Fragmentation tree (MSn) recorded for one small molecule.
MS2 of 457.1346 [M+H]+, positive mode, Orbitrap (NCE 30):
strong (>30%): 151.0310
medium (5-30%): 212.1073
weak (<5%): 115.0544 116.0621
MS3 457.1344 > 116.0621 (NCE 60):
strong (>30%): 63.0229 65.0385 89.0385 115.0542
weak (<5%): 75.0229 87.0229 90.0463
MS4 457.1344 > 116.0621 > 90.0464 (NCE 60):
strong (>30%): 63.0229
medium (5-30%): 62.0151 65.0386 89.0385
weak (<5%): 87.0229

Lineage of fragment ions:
C24H26ClN2O3S+ -(C15H18ClN2O3S)-> C9H8+ -(C2H2)-> C7H6+
1. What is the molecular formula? C24H25ClN2O3S
2. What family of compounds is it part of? Sulfanilides
3. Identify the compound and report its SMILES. COc1ccc(S(=O)(=O)Nc2ccccc2CN(C)CC=Cc2ccc(Cl)cc2)cc1
4. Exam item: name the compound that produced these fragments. kn-92
